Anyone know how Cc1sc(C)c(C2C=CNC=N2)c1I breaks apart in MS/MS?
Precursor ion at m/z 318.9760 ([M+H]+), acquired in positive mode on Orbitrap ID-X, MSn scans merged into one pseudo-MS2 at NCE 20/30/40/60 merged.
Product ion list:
dominant	150.0370 [C8H8NS+], 318.9758 [C10H12IN2S+], 148.0340 [C9H8S+], 192.0714 [C10H12N2S+], 147.0261 [C9H7S+], 164.0527 [C9H10NS+]
intermediate	165.0606 [C9H11NS+], 81.0446 [C4H5N2+], 191.0637 [C10H11N2S+], 274.9388 [C9H8IS+], 177.0481 [C9H9N2S+], 132.0806, 175.0451 [C10H9NS+], 149.0292 [C8H7NS+], 301.9495 [C10H9INS+], 115.0541
